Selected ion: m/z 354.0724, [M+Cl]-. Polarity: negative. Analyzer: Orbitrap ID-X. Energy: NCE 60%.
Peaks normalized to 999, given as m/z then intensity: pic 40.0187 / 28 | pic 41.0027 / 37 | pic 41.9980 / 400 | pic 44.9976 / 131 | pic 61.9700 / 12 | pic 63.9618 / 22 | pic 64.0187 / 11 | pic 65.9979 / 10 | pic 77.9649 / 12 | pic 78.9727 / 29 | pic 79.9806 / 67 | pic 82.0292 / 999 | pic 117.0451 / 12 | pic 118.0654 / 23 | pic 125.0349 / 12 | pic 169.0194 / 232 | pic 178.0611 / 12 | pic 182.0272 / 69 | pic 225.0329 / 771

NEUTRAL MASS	319.1042
FORMULA	C17H18FNO2S
PRECURSOR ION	C17H18ClFNO2S-
